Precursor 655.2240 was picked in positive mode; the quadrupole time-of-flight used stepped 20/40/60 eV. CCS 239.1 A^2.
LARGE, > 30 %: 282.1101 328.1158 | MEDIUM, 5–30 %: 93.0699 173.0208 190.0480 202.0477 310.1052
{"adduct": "[2M+H]+", "neutral_mass": "327.1082", "formula": "C16H16F3NO3", "precursor_ion": "C32H33F6N2O6+", "fragments": "328.1158 C16H17F3NO3+, 310.1052 C16H15F3NO2+, 282.1101 C15H15F3NO+, 173.0208 C8H4F3O+, 93.0699 C7H9+", "name": "2-[4-(difluoromethyl)-2-fluorobenzoyl]-2-azabicyclo[2.2.2]octane-6-carboxylic acid", "smiles": "O=C(O)C1CC2CCC1N(C(=O)c1ccc(C(F)F)cc1F)C2"}
